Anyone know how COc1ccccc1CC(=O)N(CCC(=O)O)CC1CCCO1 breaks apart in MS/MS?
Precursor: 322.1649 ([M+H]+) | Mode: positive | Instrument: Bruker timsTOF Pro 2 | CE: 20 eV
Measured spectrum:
m/z	Intensity [%]
114.0921	11
121.0657	20
156.1030	2
174.1135	100
304.1553	3
322.1655	42
